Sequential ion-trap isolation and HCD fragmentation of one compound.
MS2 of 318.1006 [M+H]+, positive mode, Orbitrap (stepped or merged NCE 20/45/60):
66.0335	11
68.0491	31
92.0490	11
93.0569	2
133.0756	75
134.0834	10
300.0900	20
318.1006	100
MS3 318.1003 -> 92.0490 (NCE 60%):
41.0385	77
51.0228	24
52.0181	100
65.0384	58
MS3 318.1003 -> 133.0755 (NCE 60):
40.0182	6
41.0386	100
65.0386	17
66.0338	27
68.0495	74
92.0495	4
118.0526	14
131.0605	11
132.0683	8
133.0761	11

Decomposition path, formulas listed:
C16H17ClN3O2+ -(C10H11ClN2O2)-> C6H6N+
C16H17ClN3O2+ -(C8H8ClNO2)-> C8H9N2+
Question: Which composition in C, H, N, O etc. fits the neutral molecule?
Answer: C16H16ClN3O2
Question: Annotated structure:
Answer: COc1ccc(NC(=O)c2cc(C)nc(C3CC3)n2)cc1Cl
